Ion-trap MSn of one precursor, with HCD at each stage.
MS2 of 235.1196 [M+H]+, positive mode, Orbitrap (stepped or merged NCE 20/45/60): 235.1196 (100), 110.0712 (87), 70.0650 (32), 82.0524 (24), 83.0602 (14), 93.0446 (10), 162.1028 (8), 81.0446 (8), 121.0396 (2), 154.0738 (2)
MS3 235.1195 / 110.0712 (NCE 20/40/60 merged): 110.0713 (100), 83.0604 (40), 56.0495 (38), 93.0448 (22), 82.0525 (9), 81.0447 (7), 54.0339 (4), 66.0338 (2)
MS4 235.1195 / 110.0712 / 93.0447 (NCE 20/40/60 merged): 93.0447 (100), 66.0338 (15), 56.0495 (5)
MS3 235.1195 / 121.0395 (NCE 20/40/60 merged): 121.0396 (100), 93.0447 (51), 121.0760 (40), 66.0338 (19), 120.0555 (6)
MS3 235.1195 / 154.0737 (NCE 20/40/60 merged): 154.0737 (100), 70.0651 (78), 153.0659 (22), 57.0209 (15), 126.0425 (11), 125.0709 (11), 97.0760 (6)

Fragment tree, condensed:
C11H15N4O2+, minus C6H7NO2 gives C5H8N3+, minus H3N gives C5H5N2+
C11H15N4O2+, minus C5H10N2O gives C6H5N2O+
C11H15N4O2+, minus C4H5N2 gives C7H10N2O2+
What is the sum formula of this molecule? C11H14N4O2. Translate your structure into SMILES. C1CCN2C(=O)C(Cc3cnc[nH]3)NC(=O)C12. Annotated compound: Cyclo(his-pro).
